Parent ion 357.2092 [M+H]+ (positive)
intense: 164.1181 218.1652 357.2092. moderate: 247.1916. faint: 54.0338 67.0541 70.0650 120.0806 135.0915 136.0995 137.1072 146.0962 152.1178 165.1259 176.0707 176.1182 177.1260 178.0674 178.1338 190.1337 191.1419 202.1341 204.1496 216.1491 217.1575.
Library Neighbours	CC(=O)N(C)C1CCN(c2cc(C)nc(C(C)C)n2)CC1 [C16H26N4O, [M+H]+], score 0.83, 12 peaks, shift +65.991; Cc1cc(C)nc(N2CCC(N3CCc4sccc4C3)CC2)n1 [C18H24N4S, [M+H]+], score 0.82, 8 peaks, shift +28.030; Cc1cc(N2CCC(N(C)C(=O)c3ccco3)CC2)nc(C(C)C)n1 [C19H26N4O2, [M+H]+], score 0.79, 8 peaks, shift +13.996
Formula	C17H26F2N4O2
Smiles	Cc1cc(N2CCC(N(C)C(=O)COC(F)F)CC2)nc(C(C)C)n1
Instrument	Orbitrap ID-X
Collision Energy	merged NCE 20/60
